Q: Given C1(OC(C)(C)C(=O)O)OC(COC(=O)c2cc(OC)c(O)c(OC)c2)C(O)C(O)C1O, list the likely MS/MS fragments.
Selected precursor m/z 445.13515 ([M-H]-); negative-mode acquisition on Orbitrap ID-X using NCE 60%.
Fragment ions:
mz = np.array([59.01347, 71.01347, 85.02912, 103.03969, 121.02919, 153.05533, 181.01369, 182.02153, 196.03697, 197.04475, 224.03175, 239.05507])
int = np.array([37.4, 21.1, 26.7, 47.4, 100.0, 83.6, 47.0, 27.7, 34.4, 49.2, 37.8, 33.1])
